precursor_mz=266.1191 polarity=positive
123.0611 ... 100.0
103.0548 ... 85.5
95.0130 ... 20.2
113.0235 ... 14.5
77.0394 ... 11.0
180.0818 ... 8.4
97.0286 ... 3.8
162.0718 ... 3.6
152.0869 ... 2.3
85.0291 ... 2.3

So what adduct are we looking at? [M+H]+. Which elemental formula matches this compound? C14H16FNO3. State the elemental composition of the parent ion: C14H17FNO3+. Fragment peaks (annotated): 180.0818 C10H11FNO+, 162.0718 C10H9FN+, 123.0611 C8H8F+, 113.0235 C5H5O3+, 97.0286 C5H5O2+, 95.0130 C5H3O2+. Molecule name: 1-{[2-(4-fluorophenyl)ethyl](methyl)carbamoyl}cyclopropane-1-carboxylic acid. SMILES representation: CN(CCc1ccc(F)cc1)C(=O)C1(C(=O)O)CC1. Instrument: Bruker timsTOF Pro 2. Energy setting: 40 eV. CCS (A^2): 154.3.
